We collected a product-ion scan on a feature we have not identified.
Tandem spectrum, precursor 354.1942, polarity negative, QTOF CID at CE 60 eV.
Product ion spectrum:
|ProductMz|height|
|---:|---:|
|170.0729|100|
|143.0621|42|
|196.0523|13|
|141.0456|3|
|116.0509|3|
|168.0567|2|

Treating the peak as [M-H]- leaves a neutral of 354.1942 + 1.0073 = 355.2015 Da.
Mass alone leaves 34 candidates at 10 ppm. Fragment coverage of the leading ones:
C10H27FN9O2P +1.5 ppm, 95%
C19H25N5O2 +1.8 ppm, 100%
C14H23F2N9 -8.4 ppm, 100%
C17H24F3N5 +8.7 ppm, 99%
C24H25N3 -9.5 ppm, 92%
In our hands C19H25N5O2 and C14H23F2N9 covered the product ions equally; we went with C19H25N5O2 (+1.8 ppm, RDBE 10).
Peak-by-peak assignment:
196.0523 C11H6N3O-, loss of C8H18N2O
170.0729 C10H8N3-, loss of C9H16N2O2
Structural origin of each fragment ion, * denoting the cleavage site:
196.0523 *C(=O)Nc1cnc(-c2ccccc2)nc1
170.0729 *Nc1cnc(-c2ccccc2)nc1
In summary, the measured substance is CC(O)CN1CCN(C(=O)Nc2cnc(-c3ccccc3)nc2)C(C)C1, of composition C19H25N5O2.
